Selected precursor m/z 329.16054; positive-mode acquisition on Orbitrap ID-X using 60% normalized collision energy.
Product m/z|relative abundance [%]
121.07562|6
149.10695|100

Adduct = [M+H]+
Neutral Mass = 328.1535
Candidate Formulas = C17H20N4O3 (-0.8 ppm), C16H28Cl2F2 (-1.1 ppm), C9H22ClFN8O2 (-1.7 ppm), C10H20N10OS (-2.9 ppm), C10H17FN10O2 (+3.9 ppm); 23 CHNOPSFCl formulas within 5 ppm
Formula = C17H20N4O3
Fragments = 149.10695 C9H13N2+, 121.07562 C7H9N2+
Groups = urea, benzene ring, pyrazole
Smiles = Cn1nc(CNC(=O)Nc2ccc3c(c2)OCO3)c2c1CCCC2
